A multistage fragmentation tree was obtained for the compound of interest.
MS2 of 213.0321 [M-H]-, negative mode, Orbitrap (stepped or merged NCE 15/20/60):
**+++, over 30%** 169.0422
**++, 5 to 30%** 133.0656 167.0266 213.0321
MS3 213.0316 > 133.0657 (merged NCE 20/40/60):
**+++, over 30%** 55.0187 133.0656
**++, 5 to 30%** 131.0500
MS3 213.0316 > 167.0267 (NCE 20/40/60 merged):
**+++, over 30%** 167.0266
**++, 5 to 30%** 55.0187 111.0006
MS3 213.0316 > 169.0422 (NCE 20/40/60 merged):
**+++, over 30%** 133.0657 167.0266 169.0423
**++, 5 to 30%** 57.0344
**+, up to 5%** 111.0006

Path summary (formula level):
C10H10ClO3- -(CHClO2)-> C9H9O-
C10H10ClO3- -(CH2O2)-> C9H8ClO-
C10H10ClO3- -(CO2)-> C9H10ClO-
Q: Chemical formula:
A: C10H11ClO3
Q: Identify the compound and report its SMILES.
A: CCC(O)(C(=O)O)c1cccc(Cl)c1
